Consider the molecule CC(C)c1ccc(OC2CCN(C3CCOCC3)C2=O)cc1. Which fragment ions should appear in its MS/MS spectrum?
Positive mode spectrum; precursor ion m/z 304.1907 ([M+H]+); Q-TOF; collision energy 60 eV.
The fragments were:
MAJOR: 84.045 [C4H6NO+] 70.066 [C4H8N+] 114.092 [C6H12NO+] 85.053 [C4H7NO+] 124.076 [C7H10NO+] | MODERATE: 94.066 [C6H8N+] 121.065 [C8H9O+] 168.102 [C9H14NO2+] 85.066 [C5H9O+] 97.052 [C5H7NO+] 122.061 [C7H8NO+] 68.051 [C4H6N+] 133.066 [C9H9O+] 67.055 [C5H7+] 98.061 [C5H8NO+] 84.081 [C5H10N+]
